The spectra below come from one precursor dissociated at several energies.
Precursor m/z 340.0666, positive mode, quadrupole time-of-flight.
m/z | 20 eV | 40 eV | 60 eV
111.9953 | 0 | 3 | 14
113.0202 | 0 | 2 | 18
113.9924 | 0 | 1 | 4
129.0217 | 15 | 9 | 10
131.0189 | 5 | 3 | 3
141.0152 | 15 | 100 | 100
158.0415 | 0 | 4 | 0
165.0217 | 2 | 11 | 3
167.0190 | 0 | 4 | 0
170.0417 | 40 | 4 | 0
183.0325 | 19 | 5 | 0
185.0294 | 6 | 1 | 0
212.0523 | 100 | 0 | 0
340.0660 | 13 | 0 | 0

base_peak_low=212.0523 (C10H8F2NO2+); base_peak_high=141.0152 (C7H3F2O+)
Adduct: [M+H]+
Fragments: 212.0523 C10H8F2NO2+; 183.0325 C8H8ClN2O+; 170.0417 C8H6F2NO+; 165.0217 C8H6ClN2+; 141.0152 C7H3F2O+; 129.0217 C5H6ClN2+; 113.0202 C6H3F2+
Formula: C15H12ClF2N3O2
Smiles: O=C(CCNC(=O)c1ccc(F)cc1F)Nc1ccc(Cl)cn1
